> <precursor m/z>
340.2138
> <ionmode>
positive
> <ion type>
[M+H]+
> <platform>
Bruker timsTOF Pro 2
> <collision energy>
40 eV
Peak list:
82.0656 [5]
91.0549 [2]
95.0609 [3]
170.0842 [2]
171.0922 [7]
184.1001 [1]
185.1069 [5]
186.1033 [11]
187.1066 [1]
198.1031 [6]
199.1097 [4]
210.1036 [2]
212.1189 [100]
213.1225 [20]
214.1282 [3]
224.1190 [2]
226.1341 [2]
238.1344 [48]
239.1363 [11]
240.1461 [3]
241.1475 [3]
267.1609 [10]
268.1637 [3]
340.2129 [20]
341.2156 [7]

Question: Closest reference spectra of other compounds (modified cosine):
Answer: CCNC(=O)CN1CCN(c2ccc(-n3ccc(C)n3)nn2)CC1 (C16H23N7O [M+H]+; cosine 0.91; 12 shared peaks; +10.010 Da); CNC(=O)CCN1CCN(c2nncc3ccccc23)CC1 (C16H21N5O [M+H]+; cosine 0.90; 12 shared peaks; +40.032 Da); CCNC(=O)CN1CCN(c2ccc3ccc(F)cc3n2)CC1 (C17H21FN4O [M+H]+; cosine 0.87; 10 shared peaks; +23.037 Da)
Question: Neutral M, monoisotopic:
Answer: 339.2059
Question: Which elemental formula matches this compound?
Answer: C19H25N5O
Question: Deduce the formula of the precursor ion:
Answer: C19H26N5O+
Question: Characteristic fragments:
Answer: 91.0549 = benzyl/tropylium
Question: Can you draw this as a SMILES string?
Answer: c1cccc(Cc2nccc(N3CCN(CC(=O)NCC)CC3)n2)c1
